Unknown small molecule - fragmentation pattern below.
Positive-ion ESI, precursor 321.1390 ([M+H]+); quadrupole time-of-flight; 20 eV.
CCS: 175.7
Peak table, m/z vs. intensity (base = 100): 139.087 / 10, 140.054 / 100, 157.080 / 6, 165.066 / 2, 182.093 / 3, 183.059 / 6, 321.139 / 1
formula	C15H20N4O2S
smiles	COc1ncc(C)cc1NC(=O)NC(C)(C)c1nc(C)cs1
